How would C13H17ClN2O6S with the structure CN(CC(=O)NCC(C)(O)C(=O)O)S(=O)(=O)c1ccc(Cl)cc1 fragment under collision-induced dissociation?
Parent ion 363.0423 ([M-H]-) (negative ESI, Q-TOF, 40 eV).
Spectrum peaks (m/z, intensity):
ABUNDANT (above 30% of base peak):
174.9628 [C6H4ClO2S-] / 111.0009 [C6H4Cl-]
LESS ABUNDANT (5-30%):
118.0507 [C4H8NO3-] / 197.0489 / 203.9888 [C7H7ClNO2S-] / 141.0672 [C6H9N2O2-] / 187.0726 [C7H11N2O4-] / 126.0111
LOW ABUNDANCE (below 5%):
126.9949
